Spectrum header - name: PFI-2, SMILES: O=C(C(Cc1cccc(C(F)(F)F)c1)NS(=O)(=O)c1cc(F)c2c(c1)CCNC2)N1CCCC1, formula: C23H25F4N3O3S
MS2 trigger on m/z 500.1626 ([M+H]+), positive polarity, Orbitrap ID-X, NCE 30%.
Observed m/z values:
72.0804 100 / 98.0597 24 / 166.0662 6 / 168.0824 2 / 178.0779 3 / 198.0385 8 / 214.0336 39 / 313.1025 9 / 401.0955 11 / 454.1556 2 / 500.1641 8
